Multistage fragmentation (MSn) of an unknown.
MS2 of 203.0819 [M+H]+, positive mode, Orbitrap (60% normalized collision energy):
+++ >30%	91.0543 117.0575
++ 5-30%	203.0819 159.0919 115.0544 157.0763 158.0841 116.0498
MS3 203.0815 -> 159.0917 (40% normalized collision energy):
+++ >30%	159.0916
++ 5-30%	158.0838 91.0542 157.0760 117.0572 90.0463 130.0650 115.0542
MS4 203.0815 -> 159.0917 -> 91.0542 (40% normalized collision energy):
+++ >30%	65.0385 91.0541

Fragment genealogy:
C11H11N2O2+ -(CO2)-> C10H11N2+
FORMULA: C11H10N2O2
SMILES: Cc1nnc2ccc(C(=O)O)cc2c1C
NAME: 3,4-dimethylcinnoline-6-carboxylic acid
